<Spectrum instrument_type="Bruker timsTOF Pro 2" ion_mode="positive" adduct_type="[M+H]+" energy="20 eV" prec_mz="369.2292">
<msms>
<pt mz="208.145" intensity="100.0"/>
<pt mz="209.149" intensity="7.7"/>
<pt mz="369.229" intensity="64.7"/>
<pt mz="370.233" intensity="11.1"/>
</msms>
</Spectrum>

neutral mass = 368.2212
formula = C21H28N4O2
rdbe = 10
smiles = Cc1cc(CN2CCN(C(C)C(=O)N3CCc4ccccc4C3)CC2)on1
